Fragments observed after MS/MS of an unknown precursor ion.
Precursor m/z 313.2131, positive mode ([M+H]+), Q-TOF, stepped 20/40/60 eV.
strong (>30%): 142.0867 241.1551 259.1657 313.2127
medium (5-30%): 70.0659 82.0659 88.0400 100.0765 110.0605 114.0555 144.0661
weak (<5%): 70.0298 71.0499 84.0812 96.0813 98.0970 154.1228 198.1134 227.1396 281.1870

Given [M+H]+, one obtains M = 313.2131 - 1.0073 = 312.2058 Da.
Candidate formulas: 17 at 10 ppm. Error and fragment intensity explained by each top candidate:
C9H28N8O2S +0.7 ppm, 48%
C16H28N2O4 +2.9 ppm, 100%
C14H30F2N2OS +3.6 ppm, 49%
C10H29N6O3P +6.2 ppm, 47%
C9H25FN8O3 +7.9 ppm, 47%
Only C16H28N2O4 explains m/z 142.0867, assigning it to C7H12NO2+; C14H30F2N2OS does not.
Scoring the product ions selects C16H28N2O4 (mass error +2.9 ppm, RDBE 4).
Can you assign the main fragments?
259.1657 C12H23N2O4+, loss of C4H6
241.1551 C12H21N2O3+, loss of C4H8O
144.0661 C6H10NO3+, loss of C10H19NO
142.0867 C7H12NO2+, loss of C9H17NO2
114.0555 C5H8NO2+, loss of C11H21NO2
100.0765 C5H10NO+, loss of C11H19NO3; methylene-morpholinium
88.0400 C3H6NO2+, loss of C13H23NO2
82.0659 C5H8N+, loss of C11H21NO4
70.0659 C4H8N+, loss of C12H21NO4
Answer: C16H28N2O4, COC1CCN(C(=O)N2CCOC(COCC3CC3)C2)CC1
